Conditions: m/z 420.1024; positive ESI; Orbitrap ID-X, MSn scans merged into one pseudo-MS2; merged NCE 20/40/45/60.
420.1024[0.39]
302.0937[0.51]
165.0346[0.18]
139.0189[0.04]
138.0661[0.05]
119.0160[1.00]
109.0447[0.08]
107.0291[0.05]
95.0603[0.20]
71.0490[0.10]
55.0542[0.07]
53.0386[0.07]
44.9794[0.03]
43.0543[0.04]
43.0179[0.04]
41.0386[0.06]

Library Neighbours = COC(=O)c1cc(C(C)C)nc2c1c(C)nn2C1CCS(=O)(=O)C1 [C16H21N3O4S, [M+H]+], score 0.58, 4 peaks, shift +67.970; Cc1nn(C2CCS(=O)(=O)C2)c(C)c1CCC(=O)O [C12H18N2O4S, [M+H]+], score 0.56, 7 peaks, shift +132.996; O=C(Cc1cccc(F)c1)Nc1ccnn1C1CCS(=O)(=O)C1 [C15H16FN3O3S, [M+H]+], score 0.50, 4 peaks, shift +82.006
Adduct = [M+H]+
Formula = C19H18FN3O5S
Diagnostic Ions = 109.0447 = fluorobenzyl
Smiles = Cc1nn(C2CCS(=O)(=O)C2)c(C)c1NC(=O)c1cc(=O)c2ccc(F)cc2o1
